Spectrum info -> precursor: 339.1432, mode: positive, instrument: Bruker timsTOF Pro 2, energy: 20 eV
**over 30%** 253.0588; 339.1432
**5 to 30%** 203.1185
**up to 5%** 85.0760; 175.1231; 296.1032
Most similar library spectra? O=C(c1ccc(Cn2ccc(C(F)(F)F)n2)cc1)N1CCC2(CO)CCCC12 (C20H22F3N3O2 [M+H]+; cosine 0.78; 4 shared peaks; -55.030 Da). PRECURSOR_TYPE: [M+H]+. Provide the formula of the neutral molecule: C16H17F3N4O. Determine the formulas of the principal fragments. 296.1032 C14H13F3N3O+; 253.0588 C12H8F3N2O+; 203.1185 C12H15N2O+. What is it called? 1-(4-{[3-(trifluoromethyl)-1H-pyrazol-1-yl]methyl}benzoyl)piperazine. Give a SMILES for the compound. O=C(c1ccc(Cn2ccc(C(F)(F)F)n2)cc1)N1CCNCC1.
